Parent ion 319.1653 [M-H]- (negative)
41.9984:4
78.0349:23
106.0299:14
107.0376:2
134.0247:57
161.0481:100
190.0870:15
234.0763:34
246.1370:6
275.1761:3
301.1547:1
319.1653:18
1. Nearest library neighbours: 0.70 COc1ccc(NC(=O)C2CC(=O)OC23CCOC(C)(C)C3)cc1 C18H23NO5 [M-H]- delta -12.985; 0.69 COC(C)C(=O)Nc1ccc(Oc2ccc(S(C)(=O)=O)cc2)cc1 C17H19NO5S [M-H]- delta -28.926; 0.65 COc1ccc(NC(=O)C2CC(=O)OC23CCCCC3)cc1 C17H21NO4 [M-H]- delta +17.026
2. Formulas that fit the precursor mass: C17H27ClF2O (+2.3 ppm), C17H24N2O4 (-3.2 ppm), C15H23F3N2O2 (+4.4 ppm); 12 CHNOPSFCl formulas within 5 ppm
3. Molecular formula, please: C17H24N2O4
4. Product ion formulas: 234.0763 C12H12NO4-; 190.0870 C11H12NO2-; 161.0481 C9H7NO2-; 134.0247 C7H4NO2-; 78.0349 C5H4N-
5. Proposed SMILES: CCOc1ccc(NC(=O)CC(C(=O)O)N2CCCCC2)cc1
6. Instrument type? Orbitrap ID-X, MSn scans merged into one pseudo-MS2
7. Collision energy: NCE 20/30/40/60 merged
